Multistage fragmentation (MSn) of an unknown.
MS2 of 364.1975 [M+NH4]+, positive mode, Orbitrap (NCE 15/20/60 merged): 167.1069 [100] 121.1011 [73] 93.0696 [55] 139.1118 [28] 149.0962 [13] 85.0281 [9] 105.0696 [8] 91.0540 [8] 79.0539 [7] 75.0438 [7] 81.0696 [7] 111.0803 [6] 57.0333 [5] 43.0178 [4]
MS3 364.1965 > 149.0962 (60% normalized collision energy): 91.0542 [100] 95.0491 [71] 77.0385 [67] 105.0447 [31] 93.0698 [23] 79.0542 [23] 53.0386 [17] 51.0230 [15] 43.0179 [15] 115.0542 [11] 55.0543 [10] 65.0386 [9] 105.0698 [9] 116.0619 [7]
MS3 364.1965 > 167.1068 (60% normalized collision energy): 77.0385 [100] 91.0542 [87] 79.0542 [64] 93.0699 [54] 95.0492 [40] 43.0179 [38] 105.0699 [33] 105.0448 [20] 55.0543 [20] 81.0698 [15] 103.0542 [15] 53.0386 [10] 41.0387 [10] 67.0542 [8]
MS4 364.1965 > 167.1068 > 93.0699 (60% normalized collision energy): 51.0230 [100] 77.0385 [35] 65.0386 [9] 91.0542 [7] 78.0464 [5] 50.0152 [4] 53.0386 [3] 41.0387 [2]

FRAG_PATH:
C16H30NO8+ -(C6H17NO7)-> C10H13O+
C16H30NO8+ -(C6H15NO6)-> C10H15O2+ -(C3H6O2)-> C7H9+
Question: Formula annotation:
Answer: C16H26O8
Question: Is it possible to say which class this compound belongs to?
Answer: Prenol lipids / Terpene glycosides
Question: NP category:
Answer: Terpenoids / Monoterpenoids
Question: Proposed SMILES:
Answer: CC(=CCO)CCC=C(C)C(=O)OC1OC(CO)C(O)C(O)C1O
Question: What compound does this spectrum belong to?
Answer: [(2S,3R,4S,5S,6R)-3,4,5-trihydroxy-6-(hydroxymethyl)oxan-2-yl] (2E,6E)-8-hydroxy-2,6-dimethylocta-2,6-dienoate
